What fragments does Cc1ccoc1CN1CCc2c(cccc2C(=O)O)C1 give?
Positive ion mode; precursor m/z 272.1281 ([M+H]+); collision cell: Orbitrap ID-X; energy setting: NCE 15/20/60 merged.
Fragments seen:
DOMINANT: 95.049 [C6H7O+] | INTERMEDIATE: 65.038 [C5H5+], 67.054 [C5H7+] | MINOR: 41.039 [C3H5+], 176.071 [C10H10NO2+], 178.086 [C10H12NO2+], 272.128 [C16H18NO3+]
